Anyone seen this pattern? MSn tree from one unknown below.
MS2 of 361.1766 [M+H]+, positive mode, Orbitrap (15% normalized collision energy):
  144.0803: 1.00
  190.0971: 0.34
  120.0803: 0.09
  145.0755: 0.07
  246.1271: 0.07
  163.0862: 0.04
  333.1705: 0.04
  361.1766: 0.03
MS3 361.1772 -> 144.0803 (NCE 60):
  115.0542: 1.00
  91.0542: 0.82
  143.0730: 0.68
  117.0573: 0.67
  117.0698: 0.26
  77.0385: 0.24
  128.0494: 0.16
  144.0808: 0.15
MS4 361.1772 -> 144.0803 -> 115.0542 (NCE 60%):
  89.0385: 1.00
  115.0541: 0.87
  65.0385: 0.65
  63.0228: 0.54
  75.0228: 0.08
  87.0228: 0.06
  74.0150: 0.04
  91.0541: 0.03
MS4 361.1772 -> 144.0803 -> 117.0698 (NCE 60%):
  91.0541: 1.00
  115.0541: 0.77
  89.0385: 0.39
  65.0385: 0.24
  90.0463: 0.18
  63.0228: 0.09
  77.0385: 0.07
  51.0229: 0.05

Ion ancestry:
C20H21N6O+ -(C10H11N5O)-> C10H10N+ -(CH3N)-> C9H7+
C20H21N6O+ -(C10H11N5O)-> C10H10N+ -(CHN)-> C9H9+
Q: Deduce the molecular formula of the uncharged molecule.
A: C20H20N6O
Q: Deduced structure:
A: O=C(NCCc1c[nH]c2ccccc12)C(Cn1cnnn1)c1ccccc1
